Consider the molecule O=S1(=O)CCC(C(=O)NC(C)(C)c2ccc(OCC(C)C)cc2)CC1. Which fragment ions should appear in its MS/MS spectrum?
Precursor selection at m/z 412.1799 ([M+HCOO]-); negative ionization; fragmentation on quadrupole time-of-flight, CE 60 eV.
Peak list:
- S [above 30% of base peak]: 93.033 [C6H5O-] 134.060 230.119 [C14H16NO2-] 274.181 [C17H24NO2-]
- M [5-30%]: 63.962 [O2S-] 92.026 [C6H4O-] 108.043 111.083 [C7H11O-] 112.076 [C6H10NO-] 133.067 [C9H9O-] 149.097 [C10H13O-] 294.076 302.212 [C19H28NO2-]
- W [below 5%]: 203.086
